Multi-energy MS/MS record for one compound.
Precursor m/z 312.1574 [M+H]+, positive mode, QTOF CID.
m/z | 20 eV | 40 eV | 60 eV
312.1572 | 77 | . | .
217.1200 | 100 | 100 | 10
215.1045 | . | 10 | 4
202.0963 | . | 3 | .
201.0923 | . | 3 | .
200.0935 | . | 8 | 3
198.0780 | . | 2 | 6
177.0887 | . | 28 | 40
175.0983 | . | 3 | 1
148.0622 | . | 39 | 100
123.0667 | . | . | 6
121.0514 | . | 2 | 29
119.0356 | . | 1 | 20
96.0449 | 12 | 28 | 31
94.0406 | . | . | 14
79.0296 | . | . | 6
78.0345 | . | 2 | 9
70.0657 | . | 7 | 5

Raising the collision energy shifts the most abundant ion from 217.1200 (C10H13N6+) to 148.0622 (C6H6N5+).
{"fragments": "217.1200 C10H13N6+, 177.0887 C7H9N6+, 148.0622 C6H6N5+, 119.0356 C5H3N4+, 96.0449 C5H6NO+", "formula": "C15H17N7O", "smiles": "Cn1ncc2c(N)nc(N3CCC(Oc4cccnc4)C3)nc21"}
